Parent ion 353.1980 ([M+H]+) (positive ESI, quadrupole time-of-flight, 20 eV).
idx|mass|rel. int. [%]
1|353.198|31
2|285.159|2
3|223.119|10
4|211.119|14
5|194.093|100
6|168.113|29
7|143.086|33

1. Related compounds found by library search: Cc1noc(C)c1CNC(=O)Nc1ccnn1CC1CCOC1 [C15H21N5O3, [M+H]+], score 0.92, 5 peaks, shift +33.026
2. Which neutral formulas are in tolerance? C20H24N4O2 (+2.3 ppm), C15H24F4N4O (+6.0 ppm), C17H30F2O3S (+6.7 ppm), C17H28N4O2S (-7.3 ppm), C17H34ClO3P (-7.6 ppm); 40 CHNOPSFCl formulas within 10 ppm
3. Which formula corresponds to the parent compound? C20H24N4O2
4. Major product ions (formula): 194.093 C9H12N3O2+; 168.113 C8H14N3O+; 143.086 C11H11+
5. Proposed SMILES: O=C(NC1C2CCc3ccccc3C21)N1CCOC(Cn2cccn2)C1
